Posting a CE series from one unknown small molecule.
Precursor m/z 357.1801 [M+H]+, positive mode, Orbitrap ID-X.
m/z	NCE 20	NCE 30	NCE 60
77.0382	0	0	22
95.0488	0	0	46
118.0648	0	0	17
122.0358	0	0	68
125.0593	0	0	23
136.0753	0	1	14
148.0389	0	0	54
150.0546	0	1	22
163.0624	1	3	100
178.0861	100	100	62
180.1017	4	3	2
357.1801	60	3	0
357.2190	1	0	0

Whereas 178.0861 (C10H12NO2+) is the most intense fragment under gentle conditions, 163.0624 (C9H9NO2+) prevails under harsh ones.
{"fragments": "178.0861 C10H12NO2+; 163.0624 C9H9NO2+; 136.0753 C8H10NO+; 125.0593 C7H9O2+; 122.0358 C7H6O2+; 118.0648 C8H8N+; 95.0488 C6H7O+; 77.0382 C6H5+", "formula": "C20H24N2O4", "smiles": "COc1ccc(C(C)=NN=C(C)c2ccc(OC)cc2OC)c(OC)c1"}
